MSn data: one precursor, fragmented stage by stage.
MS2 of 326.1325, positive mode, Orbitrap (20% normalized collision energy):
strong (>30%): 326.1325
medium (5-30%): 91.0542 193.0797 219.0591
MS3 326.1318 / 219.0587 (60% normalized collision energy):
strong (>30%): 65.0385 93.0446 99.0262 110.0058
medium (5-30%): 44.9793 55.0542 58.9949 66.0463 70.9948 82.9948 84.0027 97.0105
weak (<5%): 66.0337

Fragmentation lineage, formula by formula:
C18H20N3OS+, minus C7H9N gives C11H11N2OS+
- Adduct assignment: [M+H]+
- Deduce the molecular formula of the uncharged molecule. C18H19N3OS
- What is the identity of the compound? N-BENZYL-4-(PROPAN-2-YL)-2-(1H-PYRROL-1-YL)-1,3-THIAZOLE-5-CARBOXAMIDE
- Best-matching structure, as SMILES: CC(C)c1nc(-n2cccc2)sc1C(=O)NCc1ccccc1
